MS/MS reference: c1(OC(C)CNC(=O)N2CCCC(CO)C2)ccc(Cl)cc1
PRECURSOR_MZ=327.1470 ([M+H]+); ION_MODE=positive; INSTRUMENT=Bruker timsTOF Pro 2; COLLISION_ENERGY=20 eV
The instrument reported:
over 30%: 142.0868 [C7H12NO2+] 327.1477 [C16H24ClN2O3+]
5 to 30%: 88.0397 98.0968 [C6H12N+] 116.1075 [C6H14NO+] 186.0688 [C9H13ClNO+] 199.1448 [C10H19N2O2+]
